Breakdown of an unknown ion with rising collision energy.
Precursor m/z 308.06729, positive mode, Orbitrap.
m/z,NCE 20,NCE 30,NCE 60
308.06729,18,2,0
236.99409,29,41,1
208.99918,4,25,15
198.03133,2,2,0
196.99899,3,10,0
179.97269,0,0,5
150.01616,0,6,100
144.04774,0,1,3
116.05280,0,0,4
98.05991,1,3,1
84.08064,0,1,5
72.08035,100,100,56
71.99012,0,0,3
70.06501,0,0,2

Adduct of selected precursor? [M+H]+. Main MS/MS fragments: 236.99409 C7H4F3N2O2S+; 208.99918 C6H4F3N2OS+; 72.08035 C4H10N+. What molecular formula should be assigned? C11H12F3N3O2S. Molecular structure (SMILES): O=C(CSc1nc(=O)cc(C(F)(F)F)[nH]1)N1CCCC1.
